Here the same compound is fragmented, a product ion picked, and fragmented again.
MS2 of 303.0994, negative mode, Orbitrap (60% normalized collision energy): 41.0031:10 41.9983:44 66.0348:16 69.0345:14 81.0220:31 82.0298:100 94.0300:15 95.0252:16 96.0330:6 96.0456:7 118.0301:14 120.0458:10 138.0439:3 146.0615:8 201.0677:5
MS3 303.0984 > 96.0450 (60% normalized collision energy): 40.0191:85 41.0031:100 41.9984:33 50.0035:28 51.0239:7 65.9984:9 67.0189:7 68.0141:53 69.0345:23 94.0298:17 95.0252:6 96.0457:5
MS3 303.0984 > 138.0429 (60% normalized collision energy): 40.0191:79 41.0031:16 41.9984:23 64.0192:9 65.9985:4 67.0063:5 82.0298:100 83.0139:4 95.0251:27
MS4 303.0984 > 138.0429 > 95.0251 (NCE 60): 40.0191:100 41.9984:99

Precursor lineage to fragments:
C15H15N2O5- -(C10H9NO4)-> C5H6NO-
C15H15N2O5- -(C9H9O3)-> C6H6N2O2- -(C2H3O)-> C4H3N2O-
adduct: [M-H]-
formula: C15H16N2O5
smiles: COc1ccc(C(NC(=O)Cc2cc(C)on2)C(=O)O)cc1
